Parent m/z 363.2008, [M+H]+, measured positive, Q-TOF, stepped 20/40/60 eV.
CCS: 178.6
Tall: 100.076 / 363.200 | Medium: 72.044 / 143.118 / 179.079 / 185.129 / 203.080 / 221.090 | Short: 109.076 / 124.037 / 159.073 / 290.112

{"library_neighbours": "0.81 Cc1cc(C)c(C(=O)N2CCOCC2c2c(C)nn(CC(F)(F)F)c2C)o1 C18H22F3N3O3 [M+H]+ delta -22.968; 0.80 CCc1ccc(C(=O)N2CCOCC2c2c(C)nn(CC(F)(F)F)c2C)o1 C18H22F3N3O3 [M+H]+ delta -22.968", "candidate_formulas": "C16H25F3N4O2 (+1.6 ppm), C20H33Cl2F (-2.2 ppm), C14H24F6N4 (+8.3 ppm); 46 CHNOPSFCl formulas within 10 ppm", "formula": "C16H25F3N4O2", "fragments": "221.090 C9H12F3N2O+; 179.079 C7H10F3N2+; 143.118 C7H15N2O+; 100.076 C5H10NO+; 72.044 C3H6NO+", "diagnostic_ions": "100.076 = methylene-morpholinium", "smiles": "CCN(CC)C(=O)N1CCOCC1c1c(C)nn(CC(F)(F)F)c1C"}
